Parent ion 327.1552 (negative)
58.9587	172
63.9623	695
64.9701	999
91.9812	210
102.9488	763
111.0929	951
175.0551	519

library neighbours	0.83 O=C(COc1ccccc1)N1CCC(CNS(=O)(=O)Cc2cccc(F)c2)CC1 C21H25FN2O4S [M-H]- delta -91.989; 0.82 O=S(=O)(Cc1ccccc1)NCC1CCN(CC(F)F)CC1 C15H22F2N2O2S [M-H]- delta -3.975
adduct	[M-H]-
formula	C16H25FN2O2S
fragments	111.0929 C6H11N2-, 91.9812 CH2NO2S-, 64.9701 HO2S-, 63.9623 O2S-
rdbe	5
groups	tertiary amine, sulfonamide, benzene ring, piperidine, aryl fluoride
smiles	C1CN(C(C)C)CCC1CNS(=O)(=O)Cc1ccc(F)cc1
instrument	Orbitrap ID-X
collision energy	60% (normalized)
